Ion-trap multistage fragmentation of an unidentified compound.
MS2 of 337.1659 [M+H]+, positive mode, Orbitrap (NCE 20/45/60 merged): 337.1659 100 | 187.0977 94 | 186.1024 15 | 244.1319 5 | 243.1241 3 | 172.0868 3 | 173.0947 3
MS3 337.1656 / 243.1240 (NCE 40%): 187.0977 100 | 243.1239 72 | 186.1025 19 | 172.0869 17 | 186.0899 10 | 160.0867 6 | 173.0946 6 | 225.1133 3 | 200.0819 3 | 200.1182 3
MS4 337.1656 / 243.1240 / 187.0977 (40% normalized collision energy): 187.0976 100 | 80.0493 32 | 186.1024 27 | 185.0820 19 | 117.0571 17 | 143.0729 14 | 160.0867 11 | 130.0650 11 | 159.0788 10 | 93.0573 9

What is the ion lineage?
C19H21N4O2+, minus C6H6O gives C13H15N4O+, minus C3H4O gives C10H11N4+
{"formula": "C19H20N4O2", "smiles": "c1cnccc1-c1cc(CNC(=O)C(C)Oc2ccccc2)n(C)n1"}
